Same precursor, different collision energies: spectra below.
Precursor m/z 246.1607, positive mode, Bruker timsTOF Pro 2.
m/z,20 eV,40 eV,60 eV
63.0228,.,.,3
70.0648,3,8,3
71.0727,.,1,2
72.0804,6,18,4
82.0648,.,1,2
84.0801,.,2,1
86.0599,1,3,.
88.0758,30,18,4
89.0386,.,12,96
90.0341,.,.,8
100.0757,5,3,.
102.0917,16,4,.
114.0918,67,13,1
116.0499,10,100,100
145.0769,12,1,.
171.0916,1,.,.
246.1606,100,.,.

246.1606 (C14H20N3O+) rules the low-energy spectrum, and 116.0499 (C8H6N+) rules the high-energy one.
Which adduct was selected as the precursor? [M+H]+. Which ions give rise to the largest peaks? 145.0769 C9H9N2+, 116.0499 C8H6N+, 114.0918 C6H12NO+, 102.0917 C5H12NO+, 89.0386 C7H5+, 88.0758 C4H10NO+, 72.0804 C4H10N+. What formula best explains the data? C14H19N3O. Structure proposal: CN1CCOC(CNCc2cccc(C#N)c2)C1.
